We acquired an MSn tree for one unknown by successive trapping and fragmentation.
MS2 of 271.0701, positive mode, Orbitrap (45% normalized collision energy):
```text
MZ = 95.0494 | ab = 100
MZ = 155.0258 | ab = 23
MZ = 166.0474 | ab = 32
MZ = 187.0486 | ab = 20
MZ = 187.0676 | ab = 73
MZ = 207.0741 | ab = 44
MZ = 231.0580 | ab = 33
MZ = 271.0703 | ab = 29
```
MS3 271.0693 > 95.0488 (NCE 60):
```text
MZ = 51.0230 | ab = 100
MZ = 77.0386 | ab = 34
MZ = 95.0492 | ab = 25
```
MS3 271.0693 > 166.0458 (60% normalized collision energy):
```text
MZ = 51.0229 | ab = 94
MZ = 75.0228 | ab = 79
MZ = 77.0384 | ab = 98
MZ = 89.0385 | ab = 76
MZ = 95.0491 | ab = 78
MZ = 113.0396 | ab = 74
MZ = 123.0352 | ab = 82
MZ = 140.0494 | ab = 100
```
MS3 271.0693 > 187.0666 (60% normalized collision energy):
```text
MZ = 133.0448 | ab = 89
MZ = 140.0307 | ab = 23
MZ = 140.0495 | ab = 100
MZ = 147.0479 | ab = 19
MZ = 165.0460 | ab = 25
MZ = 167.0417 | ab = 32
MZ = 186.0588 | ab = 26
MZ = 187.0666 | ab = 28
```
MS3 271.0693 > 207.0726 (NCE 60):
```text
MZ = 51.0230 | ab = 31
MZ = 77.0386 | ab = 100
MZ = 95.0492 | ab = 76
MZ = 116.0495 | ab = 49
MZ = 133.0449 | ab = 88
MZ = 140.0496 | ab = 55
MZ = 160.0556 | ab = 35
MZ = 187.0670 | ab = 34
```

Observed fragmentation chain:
C12H10F3N2O2+ -(CH2F2O2)-> C11H8FN2+
C12H10F3N2O2+ -(CHFO2)-> C11H9F2N2+
{"adduct": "[M+H]+", "formula": "C12H9F3N2O2", "smiles": "Cc1nn(-c2ccccc2)c(C(F)(F)F)c1C(=O)O"}
